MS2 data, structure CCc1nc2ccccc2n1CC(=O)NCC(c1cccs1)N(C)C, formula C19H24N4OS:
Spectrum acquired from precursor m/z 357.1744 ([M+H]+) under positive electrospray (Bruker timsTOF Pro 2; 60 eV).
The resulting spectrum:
[97.0113, 21] [C5H5S+] [109.0113, 12] [C6H5S+] [123.0269, 16] [C7H7S+] [131.0607, 20] [C8H7N2+] [132.0682, 21] [C8H8N2+] [144.0688, 12] [C9H8N2+] [147.0920, 52] [C9H11N2+] [159.0922, 100] [C10H11N2+]
